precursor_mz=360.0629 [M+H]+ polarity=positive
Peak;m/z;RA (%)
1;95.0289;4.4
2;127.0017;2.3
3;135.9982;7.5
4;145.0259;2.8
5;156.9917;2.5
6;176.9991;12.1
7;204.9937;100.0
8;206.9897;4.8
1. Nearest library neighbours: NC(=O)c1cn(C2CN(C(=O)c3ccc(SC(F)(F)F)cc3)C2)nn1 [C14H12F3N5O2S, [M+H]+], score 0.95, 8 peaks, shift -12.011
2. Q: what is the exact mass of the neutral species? 359.0551
3. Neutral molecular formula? C14H12F3N3O3S
4. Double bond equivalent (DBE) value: 9
5. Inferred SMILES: O=C(c1ccc(SC(F)(F)F)cc1)N1CCOCC1c1ncon1
6. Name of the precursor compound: 3-(1,2,4-oxadiazol-3-yl)-4-{4-[(trifluoromethyl)sulfanyl]benzoyl}morpholine
7. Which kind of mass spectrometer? Bruker timsTOF Pro 2
8. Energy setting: 40 eV
9. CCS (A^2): 175.6
